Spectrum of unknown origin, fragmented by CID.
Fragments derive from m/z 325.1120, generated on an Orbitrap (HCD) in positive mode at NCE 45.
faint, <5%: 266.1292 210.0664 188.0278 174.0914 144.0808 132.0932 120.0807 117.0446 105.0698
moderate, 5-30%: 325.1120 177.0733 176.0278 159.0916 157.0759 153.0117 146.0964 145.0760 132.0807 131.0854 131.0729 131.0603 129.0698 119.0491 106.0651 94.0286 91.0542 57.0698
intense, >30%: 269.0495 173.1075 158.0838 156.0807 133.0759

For [M+H]+ the neutral molecule weighs 325.1120 - 1.0073 = 324.1047.
With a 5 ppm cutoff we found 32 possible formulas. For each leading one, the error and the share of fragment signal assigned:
C17H16N4OS +0.7 ppm, 100%
C14H17FN4O2S -2.8 ppm, 93%
C14H14F2N4O3 +4.1 ppm, 90%
C15H21N2O2PS -4.4 ppm, 89%
C17H16N4OS accounts for the largest share of fragment intensity and is selected (+0.7 ppm, RDBE 12).
Sub-formulas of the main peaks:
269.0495 C13H9N4OS+, loss of butene (C4H8)
132.0932 C10H12+, loss of C7H5N4OS
131.0854 C10H11+, loss of C7H6N4OS
57.0698 C4H9+, loss of C13H8N4OS; butyl cation
Q: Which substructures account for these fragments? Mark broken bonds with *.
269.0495 *c1ccc(-c2nn3c(-c4ccco4)nnc3s2)cc1
132.0932 *c1ccc(C(C)(C)C)cc1
131.0854 *c1ccc(C(C)(C)C)cc1
57.0698 *C(C)(C)C
Best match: CC(C)(C)c1ccc(-c2nn3c(-c4ccco4)nnc3s2)cc1 [C17H16N4OS]
